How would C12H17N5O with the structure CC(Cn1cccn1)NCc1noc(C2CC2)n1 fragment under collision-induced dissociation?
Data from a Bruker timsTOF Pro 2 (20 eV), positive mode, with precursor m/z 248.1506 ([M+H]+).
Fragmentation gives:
Large (above 30% of base peak): [138.103, 180.114]
Medium (5-30%): [70.066, 112.087, 248.151, 109.077]
Small (below 5%): [69.034, 95.061]
